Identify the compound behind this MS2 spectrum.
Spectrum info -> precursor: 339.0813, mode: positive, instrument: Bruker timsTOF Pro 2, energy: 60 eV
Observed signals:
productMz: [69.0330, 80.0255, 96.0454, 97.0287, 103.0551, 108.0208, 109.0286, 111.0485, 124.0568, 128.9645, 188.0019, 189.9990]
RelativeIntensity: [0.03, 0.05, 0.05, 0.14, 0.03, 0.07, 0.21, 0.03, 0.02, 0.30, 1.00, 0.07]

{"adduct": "[M+H]+", "formula": "C15H15FN2O4S", "smiles": "Cc1oc(S(N)(=O)=O)cc1C(=O)Nc1ccc(C2CC2)c(F)c1"}
